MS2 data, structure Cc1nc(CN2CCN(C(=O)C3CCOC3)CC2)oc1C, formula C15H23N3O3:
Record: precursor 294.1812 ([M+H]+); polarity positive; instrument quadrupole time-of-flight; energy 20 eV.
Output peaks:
87.0920:30 = C4H11N2+;110.0604:999 = C6H8NO+;127.0871:33 = C6H11N2O+;185.1291:788 = C9H17N2O2+;196.1451:204 = C10H18N3O+;197.1290:304 = C10H17N2O2+;294.1818:885 = C15H24N3O3+
